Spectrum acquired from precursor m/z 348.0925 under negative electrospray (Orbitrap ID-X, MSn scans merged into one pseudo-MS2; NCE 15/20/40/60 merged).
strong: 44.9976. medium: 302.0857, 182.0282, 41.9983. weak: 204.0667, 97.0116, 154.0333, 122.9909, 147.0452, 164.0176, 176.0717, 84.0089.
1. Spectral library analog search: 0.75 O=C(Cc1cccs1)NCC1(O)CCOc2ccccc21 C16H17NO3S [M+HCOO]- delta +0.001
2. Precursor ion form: [M+HCOO]-
3. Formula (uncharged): C16H17NO3S
4. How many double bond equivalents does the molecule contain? 9
5. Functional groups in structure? amide; alcohol; benzene ring; thiophene
6. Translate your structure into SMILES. O=C(Cc1ccsc1)NCC(O)c1ccc2c(c1)CCO2
